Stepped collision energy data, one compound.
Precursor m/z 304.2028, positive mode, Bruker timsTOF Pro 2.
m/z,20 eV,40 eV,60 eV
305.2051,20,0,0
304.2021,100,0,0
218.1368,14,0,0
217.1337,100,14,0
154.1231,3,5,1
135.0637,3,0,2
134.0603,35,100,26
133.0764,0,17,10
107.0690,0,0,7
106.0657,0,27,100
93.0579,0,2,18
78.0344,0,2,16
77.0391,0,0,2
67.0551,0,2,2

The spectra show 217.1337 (C13H17N2O+) as the strongest signal at low energy, with 106.0657 (C7H8N+) taking its place at high energy.
Precursor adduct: [M+H]+
Annotate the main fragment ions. 217.1337 C13H17N2O+; 134.0603 C8H8NO+; 133.0764 C8H9N2+; 106.0657 C7H8N+; 93.0579 C6H7N+; 78.0344 C5H4N+
Formula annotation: C17H25N3O2
Output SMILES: O=C(CCc1ccccn1)NC1CCCC1N1CCC(O)C1
